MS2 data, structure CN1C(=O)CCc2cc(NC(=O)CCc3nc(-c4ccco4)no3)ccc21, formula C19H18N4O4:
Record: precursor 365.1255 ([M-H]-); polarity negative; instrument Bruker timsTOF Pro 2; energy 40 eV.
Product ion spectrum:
  160.0657; 100 "C9H8N2O-"
  175.0865; 45 "C10H11N2O-"
  184.0301; 10
